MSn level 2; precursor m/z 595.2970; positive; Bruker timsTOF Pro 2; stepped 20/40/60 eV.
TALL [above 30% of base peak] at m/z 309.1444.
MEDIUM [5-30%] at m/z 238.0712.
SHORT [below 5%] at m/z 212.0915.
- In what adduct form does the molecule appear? [2M+Na]+
- Which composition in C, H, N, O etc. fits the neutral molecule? C14H18N6O
- Which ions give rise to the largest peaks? 309.1444 C14H18N6NaO+; 238.0712 C12H8N5O+
- Connectivity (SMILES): Cc1cc(C)nc(-n2nccc2NC(=O)NC2CC2C)n1
